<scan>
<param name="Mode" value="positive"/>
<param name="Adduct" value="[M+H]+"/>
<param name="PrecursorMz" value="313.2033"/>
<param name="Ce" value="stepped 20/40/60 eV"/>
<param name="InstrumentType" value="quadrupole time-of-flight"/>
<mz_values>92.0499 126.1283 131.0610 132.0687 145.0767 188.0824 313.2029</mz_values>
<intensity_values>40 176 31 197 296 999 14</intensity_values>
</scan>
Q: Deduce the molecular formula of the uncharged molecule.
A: C18H24N4O
Q: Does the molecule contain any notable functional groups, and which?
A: urea, benzene ring, imidazole
Q: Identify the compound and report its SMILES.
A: O=C(NCCc1nc2ccccc2[nH]1)N(CC1CC1)CC1CC1
